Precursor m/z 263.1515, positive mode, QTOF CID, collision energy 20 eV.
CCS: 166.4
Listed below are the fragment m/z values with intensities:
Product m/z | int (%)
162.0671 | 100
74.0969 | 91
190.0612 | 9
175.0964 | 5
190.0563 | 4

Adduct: [M+H]+
Neutral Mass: 262.1430
Fragments: 190.0612 C9H8N3O2+, 175.0964 C9H11N4+, 162.0671 C8H8N3O+, 74.0969 C4H12N+
Formula: C13H18N4O2
Smiles: CCN(CC)C(=O)C(C)NC(=O)c1cc(C#N)c[nH]1
